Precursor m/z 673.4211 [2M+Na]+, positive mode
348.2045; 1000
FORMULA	C20H27N3O
INSTRUMENT	Bruker timsTOF Pro 2
COLLISION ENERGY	40 eV
CCS	277.9
